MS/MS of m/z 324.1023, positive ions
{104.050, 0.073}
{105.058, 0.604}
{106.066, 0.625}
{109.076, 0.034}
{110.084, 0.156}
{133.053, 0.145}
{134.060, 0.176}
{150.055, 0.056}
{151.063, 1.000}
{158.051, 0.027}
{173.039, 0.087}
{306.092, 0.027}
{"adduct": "[M+H]+", "candidate_formulas": "C14H17N3O4S (+3.2 ppm), C8H19F2N3O6S (-3.8 ppm), C14H20ClF2NOS (+8.7 ppm); 65 CHNOPSFCl formulas within 10 ppm", "formula": "C14H17N3O4S", "fragments": "151.063 C8H9NO2+, 150.055 C8H8NO2+, 134.060 C8H8NO+, 133.053 C8H7NO+, 110.084 C6H10N2+, 106.066 C7H8N+, 105.058 C7H7N+, 104.050 C7H6N+", "smiles": "c1(C(C)C)nc(S(=O)(=O)Nc2ccc(C)c(C(=O)O)c2)c[nH]1", "instrument": "Bruker timsTOF Pro 2", "collision_energy": "40 eV", "ccs": "170.4"}
